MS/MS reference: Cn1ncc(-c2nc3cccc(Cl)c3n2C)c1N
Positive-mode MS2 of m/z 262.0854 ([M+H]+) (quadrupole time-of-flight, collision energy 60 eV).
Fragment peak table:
INTERMEDIATE: 163.0066 152.0155 129.0455 179.0373
DOMINANT: 191.0340 165.0220 192.0334 177.0220 219.0440 190.0173 156.0563 157.0658
